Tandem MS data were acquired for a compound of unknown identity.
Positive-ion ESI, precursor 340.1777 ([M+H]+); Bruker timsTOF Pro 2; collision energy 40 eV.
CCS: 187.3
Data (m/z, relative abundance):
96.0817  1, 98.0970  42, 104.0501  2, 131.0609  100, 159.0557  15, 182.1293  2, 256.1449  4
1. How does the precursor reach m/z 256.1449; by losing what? C3H4N2O
2. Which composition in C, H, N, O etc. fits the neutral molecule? C18H21N5O2
3. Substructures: amide, pyridine
4. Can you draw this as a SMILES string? Cc1nc(C2CCCCCN2C(=O)Cc2c[nH]c3ncccc23)no1
